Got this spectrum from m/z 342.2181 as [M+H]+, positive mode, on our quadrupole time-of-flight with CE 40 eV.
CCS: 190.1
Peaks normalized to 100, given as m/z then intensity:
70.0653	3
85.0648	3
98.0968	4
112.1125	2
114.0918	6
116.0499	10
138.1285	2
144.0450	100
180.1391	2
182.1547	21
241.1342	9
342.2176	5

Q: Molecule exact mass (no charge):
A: 341.2103
Q: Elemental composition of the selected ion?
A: C20H28N3O2+
Q: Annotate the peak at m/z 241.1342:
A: C15H17N2O+
Q: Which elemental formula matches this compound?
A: C20H27N3O2
Q: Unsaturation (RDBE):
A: 9
Q: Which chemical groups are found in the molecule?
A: amide, tertiary amine, pyridine, piperidine
Q: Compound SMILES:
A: CC1CN(CC2CCCO2)CCC1NC(=O)c1cc2ccccn2c1
